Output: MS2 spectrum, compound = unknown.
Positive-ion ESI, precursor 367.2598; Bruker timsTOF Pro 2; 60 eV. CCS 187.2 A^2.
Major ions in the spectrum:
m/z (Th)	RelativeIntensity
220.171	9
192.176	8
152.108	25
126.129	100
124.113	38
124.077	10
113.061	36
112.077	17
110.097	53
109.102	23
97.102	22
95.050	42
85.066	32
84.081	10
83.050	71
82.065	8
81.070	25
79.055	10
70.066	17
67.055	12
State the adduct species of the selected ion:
[M+H]+
Anyone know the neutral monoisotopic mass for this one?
366.2519
Formula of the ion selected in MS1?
C20H35N2O4+
Annotated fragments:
126.129 C8H16N+; 124.113 C8H14N+; 110.097 C7H12N+; 95.050 C6H7O+; 83.050 C5H7O+
Fragment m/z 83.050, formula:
C5H7O+
Loss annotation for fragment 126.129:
C12H19NO4
Composition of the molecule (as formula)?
C20H34N2O4
Anyone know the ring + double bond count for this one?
5
Detected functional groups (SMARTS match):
amide; piperidine
Proposed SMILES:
CC1CC(C(=O)NC(C)(C)C2CCN(C(=O)C3COC(C)C3)CC2)CO1
Name:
5-methyl-N-{2-[1-(5-methyloxolane-3-carbonyl)piperidin-4-yl]propan-2-yl}oxolane-3-carboxamide
